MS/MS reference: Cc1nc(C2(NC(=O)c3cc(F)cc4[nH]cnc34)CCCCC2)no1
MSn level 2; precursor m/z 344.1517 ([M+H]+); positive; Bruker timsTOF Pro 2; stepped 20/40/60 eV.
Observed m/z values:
79.055: 0.03 / 81.071: 0.06 = C6H9+ / 108.025: 0.05 / 123.092: 0.14 = C7H11N2+ / 135.036: 0.26 = C7H4FN2+ / 162.047: 0.08 = C8H5FN3+ / 163.031: 1.00 = C8H4FN2O+ / 165.103: 0.04 / 180.057: 0.46 = C8H7FN3O+ / 181.053: 0.05 / 242.110: 0.03 = C14H13FN3+ / 260.120: 0.23 = C14H15FN3O+ / 344.152: 0.12 = C17H19FN5O2+
